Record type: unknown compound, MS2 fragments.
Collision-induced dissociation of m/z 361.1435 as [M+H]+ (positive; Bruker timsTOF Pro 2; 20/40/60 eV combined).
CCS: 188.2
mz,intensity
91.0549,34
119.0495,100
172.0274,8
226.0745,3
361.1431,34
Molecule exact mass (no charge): 360.1353. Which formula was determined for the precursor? C18H22ClN4O2+. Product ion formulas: 226.0745 C10H13ClN3O+, 172.0274 C6H7ClN3O+, 119.0495 C8H7O+, 91.0549 C7H7+. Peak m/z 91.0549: C7H7+. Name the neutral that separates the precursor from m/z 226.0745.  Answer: C8H9NO. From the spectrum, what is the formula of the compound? C18H21ClN4O2. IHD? 10. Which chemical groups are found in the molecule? amide, aniline nitrogen, benzene ring, piperidine, aryl chloride. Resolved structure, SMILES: N1(c2cnn(C)c(=O)c2Cl)CCC(NC(=O)c2ccc(C)cc2)CC1.
